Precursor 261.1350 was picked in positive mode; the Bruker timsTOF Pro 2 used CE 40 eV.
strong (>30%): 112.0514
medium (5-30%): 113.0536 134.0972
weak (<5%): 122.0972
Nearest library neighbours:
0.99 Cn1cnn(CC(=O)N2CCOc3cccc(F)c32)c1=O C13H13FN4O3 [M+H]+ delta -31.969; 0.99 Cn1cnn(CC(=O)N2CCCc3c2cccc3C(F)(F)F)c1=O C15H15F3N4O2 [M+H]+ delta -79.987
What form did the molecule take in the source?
[M+H]+
Mass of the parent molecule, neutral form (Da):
260.1273
Formula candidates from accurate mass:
C13H16N4O2 (+1.5 ppm), C8H17ClN8 (+4.8 ppm), C12H21ClN2O2 (-5.5 ppm), C8H16F4N4O (+6.5 ppm), C12H20O6 (+6.7 ppm); 11 CHNOPSFCl formulas within 10 ppm
Proposed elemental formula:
C13H16N4O2
Which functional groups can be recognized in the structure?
amide; benzene ring
Structure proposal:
Cc1ccc(NC(=O)Cn2ncn(C)c2=O)c(C)c1
